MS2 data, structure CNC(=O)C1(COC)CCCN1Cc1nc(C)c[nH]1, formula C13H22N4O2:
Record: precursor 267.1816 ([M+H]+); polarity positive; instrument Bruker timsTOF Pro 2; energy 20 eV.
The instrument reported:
95.0604 <7>; 114.0917 <31>; 141.1028 <6>; 173.1292 <100>; 185.1291 <4>; 267.1819 <4>
CCS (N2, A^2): 160.9
